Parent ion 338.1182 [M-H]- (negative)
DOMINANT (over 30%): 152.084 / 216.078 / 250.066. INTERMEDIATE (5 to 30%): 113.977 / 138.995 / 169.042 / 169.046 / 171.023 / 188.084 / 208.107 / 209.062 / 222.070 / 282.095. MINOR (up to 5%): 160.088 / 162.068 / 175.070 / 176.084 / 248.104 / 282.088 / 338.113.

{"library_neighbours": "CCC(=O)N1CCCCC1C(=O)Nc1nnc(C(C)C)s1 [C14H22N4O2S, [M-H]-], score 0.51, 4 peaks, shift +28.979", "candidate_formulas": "C15H21N3O4S (+0.6 ppm), C9H22N7O3PS (+3.6 ppm), C17H22ClNO4 (+5.1 ppm); 59 CHNOPSFCl formulas within 10 ppm", "formula": "C15H21N3O4S", "fragments": "250.066 C11H12N3O2S-, 222.070 C10H12N3OS-, 171.023 C6H7N2O2S-", "groups": "ester; amide; methoxy; piperidine; thiazole", "smiles": "CCC(=O)N1CCCCC1C(=O)Nc1nc(CC(=O)OC)cs1", "name": "methyl 2-[2-(1-propanoylpiperidine-2-amido)-1,3-thiazol-4-yl]acetate", "instrument": "Bruker timsTOF Pro 2", "collision_energy": "40 eV", "ccs": "186.8"}
